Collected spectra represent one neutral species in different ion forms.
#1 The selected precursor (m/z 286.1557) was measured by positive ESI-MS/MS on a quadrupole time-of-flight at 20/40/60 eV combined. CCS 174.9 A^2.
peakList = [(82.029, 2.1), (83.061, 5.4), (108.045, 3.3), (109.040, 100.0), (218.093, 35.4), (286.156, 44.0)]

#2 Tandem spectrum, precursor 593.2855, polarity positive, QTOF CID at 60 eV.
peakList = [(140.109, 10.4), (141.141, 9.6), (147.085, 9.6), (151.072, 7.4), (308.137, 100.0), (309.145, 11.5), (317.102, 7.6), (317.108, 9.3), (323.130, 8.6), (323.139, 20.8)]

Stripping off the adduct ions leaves 285.1484 from 286.1557 as [M+H]+, 285.1481 from 593.2855 as [2M+Na]+.
{"formula": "C16H19N3O2", "fragments": "from the [M+H]+ precursor, 218.093 C11H12N3O2+; 109.040 C5H5N2O+; 108.045 C6H6NO+; 83.061 C4H7N2+", "smiles": "Cn1cc(C(=O)Nc2ccc(OC3CCCC3)cc2)cn1"}
